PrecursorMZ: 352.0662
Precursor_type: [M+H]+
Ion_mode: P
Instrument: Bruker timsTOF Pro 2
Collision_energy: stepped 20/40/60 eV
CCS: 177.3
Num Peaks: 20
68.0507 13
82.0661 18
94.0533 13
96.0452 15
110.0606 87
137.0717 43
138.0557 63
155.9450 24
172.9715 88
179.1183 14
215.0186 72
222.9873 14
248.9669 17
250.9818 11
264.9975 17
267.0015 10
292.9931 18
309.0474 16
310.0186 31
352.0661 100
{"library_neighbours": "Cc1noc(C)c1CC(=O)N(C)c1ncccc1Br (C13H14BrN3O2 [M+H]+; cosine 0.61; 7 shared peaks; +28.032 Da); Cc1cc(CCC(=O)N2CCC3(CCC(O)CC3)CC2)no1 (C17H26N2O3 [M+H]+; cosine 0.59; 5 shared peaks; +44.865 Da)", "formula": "C15H18BrN3O2", "smiles": "Cc1noc(C)c1CC(=O)N(c1ccc(Br)cn1)C(C)C"}
